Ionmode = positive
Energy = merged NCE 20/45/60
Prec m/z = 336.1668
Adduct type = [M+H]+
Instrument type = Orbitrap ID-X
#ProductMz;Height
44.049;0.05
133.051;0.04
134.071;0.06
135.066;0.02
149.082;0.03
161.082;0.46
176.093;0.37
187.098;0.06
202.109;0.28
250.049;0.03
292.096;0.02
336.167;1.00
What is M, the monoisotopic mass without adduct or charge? 335.1607
Formulas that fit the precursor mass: C15H29NO3S2 (+1.9 ppm), C10H24F3N5O2S (-2.3 ppm), C16H17N9 (-3.5 ppm); 18 CHNOPSFCl formulas within 5 ppm
Elemental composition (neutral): C16H17N9
Peak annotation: 202.109 C10H12N5+, 187.098 C10H11N4+, 176.093 C8H10N5+, 161.082 C8H9N4+, 149.082 C7H9N4+, 133.051 C6H5N4+, 44.049 C2H6N+
Which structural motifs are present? piperazine; imidazole; pyrimidine
Candidate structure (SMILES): c1(N2CCN(c3ncnc4cc[nH]c34)CC2)ncnc2c1ncn2C
